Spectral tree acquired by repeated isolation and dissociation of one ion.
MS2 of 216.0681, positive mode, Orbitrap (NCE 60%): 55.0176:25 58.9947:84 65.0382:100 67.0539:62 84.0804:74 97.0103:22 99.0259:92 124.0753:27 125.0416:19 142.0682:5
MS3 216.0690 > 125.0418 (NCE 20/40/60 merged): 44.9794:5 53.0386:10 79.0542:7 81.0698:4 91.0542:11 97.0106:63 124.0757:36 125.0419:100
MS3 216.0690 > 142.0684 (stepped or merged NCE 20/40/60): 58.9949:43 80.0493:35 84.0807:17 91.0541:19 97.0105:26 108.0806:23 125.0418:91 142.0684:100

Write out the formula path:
C9H14NO3S+ -(C2H5NO3)-> C7H9S+
C9H14NO3S+ -(C2H2O3)-> C7H12NS+
- Ion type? [M+H]+
- Formula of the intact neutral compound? C9H13NO3S
- Canonical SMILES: O=C(O)C1CSC2(CCCC2)C(=O)N1
- Chemical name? (8S)-10-OXO-6-THIA-9-AZASPIRO[4.5]DECANE-8-CARBOXYLIC ACID
